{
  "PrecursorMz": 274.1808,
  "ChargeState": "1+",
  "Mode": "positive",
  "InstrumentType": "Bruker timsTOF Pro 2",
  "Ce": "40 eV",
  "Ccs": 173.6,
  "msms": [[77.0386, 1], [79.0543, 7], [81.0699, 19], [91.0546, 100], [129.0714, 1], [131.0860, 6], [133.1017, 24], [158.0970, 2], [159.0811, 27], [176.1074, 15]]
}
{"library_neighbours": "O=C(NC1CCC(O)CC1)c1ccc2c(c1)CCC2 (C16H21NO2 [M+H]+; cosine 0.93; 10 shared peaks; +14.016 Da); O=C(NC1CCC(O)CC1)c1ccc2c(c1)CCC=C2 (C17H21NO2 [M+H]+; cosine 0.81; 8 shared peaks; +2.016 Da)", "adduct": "[M+H]+", "formula": "C17H23NO2", "smiles": "O=C(NC1CCC(O)CC1)c1ccc2c(c1)CCCC2"}
